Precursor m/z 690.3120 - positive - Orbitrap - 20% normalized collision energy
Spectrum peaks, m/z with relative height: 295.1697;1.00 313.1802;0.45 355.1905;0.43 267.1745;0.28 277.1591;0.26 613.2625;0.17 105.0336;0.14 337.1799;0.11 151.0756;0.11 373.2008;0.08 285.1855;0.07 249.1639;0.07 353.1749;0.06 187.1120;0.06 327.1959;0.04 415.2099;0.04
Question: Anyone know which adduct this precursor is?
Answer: [M+NH4]+
Question: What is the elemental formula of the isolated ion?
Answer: C35H48NO13+
Question: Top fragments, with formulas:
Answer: 613.2625 C33H41O11+; 151.0756 C9H11O2+; 105.0336 C7H5O+
Question: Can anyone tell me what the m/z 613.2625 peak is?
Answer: C33H41O11+
Question: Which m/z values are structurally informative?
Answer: 105.0336 = benzoyl
Question: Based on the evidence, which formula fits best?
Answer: C35H44O13
Question: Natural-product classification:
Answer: Terpenoids > Diterpenoids > Segetane diterpenoids
Question: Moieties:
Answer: ester, ketone, alcohol, benzene ring
Question: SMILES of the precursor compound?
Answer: C1(C)CC2(O)C(C1OC(=O)c1ccccc1)C(OC(=O)CO)C1(OC(C)=O)CC3C(=O)C(C)(C)CC3C(C)(C2OC(C)=O)C1OC(C)=O
Question: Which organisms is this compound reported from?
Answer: Euphorbia paralias
